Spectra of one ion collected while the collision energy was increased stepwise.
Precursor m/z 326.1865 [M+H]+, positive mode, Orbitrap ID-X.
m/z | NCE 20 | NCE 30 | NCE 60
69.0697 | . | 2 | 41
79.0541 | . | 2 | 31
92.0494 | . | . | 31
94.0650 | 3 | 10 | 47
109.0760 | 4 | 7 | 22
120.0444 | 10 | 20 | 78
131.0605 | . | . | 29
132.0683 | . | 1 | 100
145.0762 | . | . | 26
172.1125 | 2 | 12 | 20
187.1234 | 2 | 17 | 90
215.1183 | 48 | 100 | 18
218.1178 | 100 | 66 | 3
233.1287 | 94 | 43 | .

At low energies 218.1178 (C13H16NO2+) dominates the spectrum; 132.0683 (C8H8N2+) does so at high energies.
Question: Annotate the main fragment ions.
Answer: 233.1287 C13H17N2O2+, 218.1178 C13H16NO2+, 215.1183 C13H15N2O+, 187.1234 C12H15N2+, 172.1125 C12H14N+, 145.0762 C9H9N2+, 132.0683 C8H8N2+, 131.0605 C8H7N2+
Question: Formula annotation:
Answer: C19H23N3O2
Question: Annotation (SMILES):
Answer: Nc1ccccc1NC(=O)CCCCCC(=O)Nc1ccccc1
